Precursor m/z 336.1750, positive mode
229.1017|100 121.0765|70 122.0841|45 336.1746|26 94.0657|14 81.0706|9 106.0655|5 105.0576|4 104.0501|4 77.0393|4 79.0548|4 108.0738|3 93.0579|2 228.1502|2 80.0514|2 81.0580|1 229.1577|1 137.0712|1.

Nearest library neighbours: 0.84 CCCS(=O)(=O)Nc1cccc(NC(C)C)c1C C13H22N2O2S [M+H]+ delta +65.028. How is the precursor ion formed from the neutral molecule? [M+H]+. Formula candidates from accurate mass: C12H20F3N7O (-1.3 ppm), C17H25N3O2S (+2.9 ppm), C18H26NO3P (+8.0 ppm); 35 CHNOPSFCl formulas within 10 ppm. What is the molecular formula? C17H25N3O2S. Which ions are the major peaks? 229.1017 C10H17N2O2S+; 122.0841 C7H10N2+; 121.0765 C7H9N2+; 94.0657 C6H8N+; 81.0706 C6H9+. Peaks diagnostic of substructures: 77.0393 = phenyl. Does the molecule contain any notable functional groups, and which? aniline nitrogen; nitrile; sulfonamide; benzene ring. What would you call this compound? N-{3-[(3-cyanocyclohexyl)amino]-2-methylphenyl}propane-1-sulfonamide. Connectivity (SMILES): CCCS(=O)(=O)Nc1cccc(NC2CCCC(C#N)C2)c1C. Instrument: Bruker timsTOF Pro 2. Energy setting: stepped 20/40/60 eV. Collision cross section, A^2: 186.1.
